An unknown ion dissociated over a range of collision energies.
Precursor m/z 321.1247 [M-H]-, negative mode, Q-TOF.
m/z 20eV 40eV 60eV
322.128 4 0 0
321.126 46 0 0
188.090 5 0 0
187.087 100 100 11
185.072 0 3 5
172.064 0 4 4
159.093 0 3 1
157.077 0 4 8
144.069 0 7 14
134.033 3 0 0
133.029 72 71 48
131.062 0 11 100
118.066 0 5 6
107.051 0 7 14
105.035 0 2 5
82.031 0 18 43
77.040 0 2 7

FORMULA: C19H18N2O3
SMILES: Cc1coc(-c2ccc(C)c(NC(=O)Cc3ccccc3O)c2)n1
